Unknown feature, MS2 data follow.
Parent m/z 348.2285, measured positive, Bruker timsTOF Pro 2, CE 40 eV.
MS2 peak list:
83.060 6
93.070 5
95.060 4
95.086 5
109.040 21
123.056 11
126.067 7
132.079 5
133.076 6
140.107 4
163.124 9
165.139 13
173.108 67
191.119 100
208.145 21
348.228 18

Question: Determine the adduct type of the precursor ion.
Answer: [M+H]+
Question: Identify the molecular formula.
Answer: C19H29N3O3
Question: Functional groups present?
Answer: amide, pyrazole
Question: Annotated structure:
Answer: Cn1cc(C(=O)NC2CCOC3(CCOC3)C2)c(C2CCCCC2)n1
